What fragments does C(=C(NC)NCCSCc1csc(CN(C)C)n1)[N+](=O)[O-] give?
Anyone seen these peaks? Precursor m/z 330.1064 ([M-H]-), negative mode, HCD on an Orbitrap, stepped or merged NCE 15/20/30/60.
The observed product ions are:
45.993(5)  57.975(11)  60.009(19)  110.006(18)  116.046(17)
141.979(10)  142.062(67)  142.986(74)  187.036(100)  330.106(8)
